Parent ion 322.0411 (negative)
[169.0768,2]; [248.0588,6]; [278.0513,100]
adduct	[M-H]-
candidate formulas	C8H14F4N3O2PS (+1.0 ppm), C16H15Cl2NO2 (+1.2 ppm), C12H10FN5O3S (-1.4 ppm), C9H16F3NO4S2 (+3.4 ppm), C14H14ClN3O2S (-3.6 ppm); 41 CHNOPSFCl formulas within 5 ppm
formula	C14H14ClN3O2S
class	Aryl thioethers
smiles	Cc1cccc(Nc2cc(Cl)nc(SCC(=O)O)n2)c1C
name	Pirinixic acid
instrument	Orbitrap ID-X
collision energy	20% (normalized)
